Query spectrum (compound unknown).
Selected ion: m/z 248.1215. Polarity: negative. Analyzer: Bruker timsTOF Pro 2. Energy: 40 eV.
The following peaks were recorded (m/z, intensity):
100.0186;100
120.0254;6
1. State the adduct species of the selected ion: [M-H]-
2. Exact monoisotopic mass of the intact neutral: 249.1277
3. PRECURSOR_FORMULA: C13H15FN3O-
4. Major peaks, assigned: 120.0254 C7H3FN-, 100.0186 C7H2N-
5. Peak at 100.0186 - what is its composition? C7H2N-
6. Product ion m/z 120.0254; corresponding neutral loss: C6H12N2O
7. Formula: C13H16FN3O
8. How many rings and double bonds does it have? 7
9. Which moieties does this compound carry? amide; aniline nitrogen; nitrile; benzene ring; aryl fluoride
10. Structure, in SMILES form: CCC(C)NC(=O)CNc1ccc(C#N)cc1F
